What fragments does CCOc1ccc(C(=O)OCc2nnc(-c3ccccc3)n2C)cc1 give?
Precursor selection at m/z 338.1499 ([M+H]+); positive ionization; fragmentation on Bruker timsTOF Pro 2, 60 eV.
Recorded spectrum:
118.066 100
172.088 57 C10H10N3+
121.029 33 C7H5O2+
77.039 14 C6H5+
93.034 13 C6H5O+
188.082 9 C10H10N3O+
104.050 6
103.055 6 C8H7+
91.055 5 C7H7+
160.087 4 C9H10N3+
149.060 2 C9H9O2+
65.039 2 C5H5+
190.097 2 C10H12N3O+
CCS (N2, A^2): 188.8
